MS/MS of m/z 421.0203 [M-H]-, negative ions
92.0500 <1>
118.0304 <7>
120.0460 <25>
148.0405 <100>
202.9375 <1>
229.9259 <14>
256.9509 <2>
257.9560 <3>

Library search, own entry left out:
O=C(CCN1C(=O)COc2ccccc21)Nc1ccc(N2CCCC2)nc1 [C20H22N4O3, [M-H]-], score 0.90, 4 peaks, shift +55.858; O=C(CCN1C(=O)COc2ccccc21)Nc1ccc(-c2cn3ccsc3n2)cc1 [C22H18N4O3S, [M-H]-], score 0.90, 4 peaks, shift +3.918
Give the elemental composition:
C18H16BrFN2O4
Which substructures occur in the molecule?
amide; lactam; methoxy; benzene ring; aryl fluoride; aryl bromide
Annotated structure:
COc1c(Br)cc(F)cc1NC(=O)CCN1C(=O)COc2ccccc21
Which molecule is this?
N-(3-bromo-5-fluoro-2-methoxyphenyl)-3-(3-oxo-3,4-dihydro-2H-1,4-benzoxazin-4-yl)propanamide
Which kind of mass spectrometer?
Bruker timsTOF Pro 2
Energy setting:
40 eV
CCS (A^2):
184.7
